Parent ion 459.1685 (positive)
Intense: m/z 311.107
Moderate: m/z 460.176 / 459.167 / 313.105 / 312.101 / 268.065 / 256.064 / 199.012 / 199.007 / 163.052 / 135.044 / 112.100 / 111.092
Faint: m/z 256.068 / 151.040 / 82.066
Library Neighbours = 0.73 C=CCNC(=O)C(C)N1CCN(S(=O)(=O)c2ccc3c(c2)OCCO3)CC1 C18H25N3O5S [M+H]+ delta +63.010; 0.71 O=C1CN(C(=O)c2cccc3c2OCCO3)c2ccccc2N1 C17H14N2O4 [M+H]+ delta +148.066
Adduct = [M+Na]+
Candidate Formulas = C21H29F4O3P (+0.5 ppm), C20H28N4O5S (+2.8 ppm), C19H30ClFN2O6 (+3.8 ppm), C23H30F2N2S2 (-5.9 ppm), C19H27F3N2O6 (-6.5 ppm); 186 CHNOPSFCl formulas within 10 ppm
Formula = C20H28N4O5S
Fragments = 311.107 C14H19N2O4S+; 268.065 C12H14NO4S+; 256.064 C11H14NO4S+; 135.044 C8H7O2+; 112.100 C6H12N2+; 111.092 C6H11N2+; 82.066 C5H8N+
Rdbe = 9
Smiles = CC(C)(C)c1nc(CN2CCCN(S(=O)(=O)c3ccc4c(c3)OCCO4)CC2)no1
Instrument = Bruker timsTOF Pro 2
Collision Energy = 20/40/60 eV combined
Ccs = 211.4
